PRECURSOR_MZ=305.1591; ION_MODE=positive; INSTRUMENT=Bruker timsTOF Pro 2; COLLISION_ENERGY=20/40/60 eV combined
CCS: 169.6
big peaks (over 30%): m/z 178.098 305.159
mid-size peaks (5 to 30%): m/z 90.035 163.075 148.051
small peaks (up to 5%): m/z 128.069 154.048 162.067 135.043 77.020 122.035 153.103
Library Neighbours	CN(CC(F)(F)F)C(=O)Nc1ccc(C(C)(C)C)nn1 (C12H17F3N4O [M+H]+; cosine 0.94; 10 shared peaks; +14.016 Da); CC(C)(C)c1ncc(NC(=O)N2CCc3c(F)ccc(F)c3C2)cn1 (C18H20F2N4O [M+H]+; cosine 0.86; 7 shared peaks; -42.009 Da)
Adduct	[M+H]+
Formula	C13H19F3N4O
Name	1-(6-tert-butylpyridazin-3-yl)-3-methyl-3-(3,3,3-trifluoropropyl)urea
Smiles	CN(CCC(F)(F)F)C(=O)Nc1ccc(C(C)(C)C)nn1
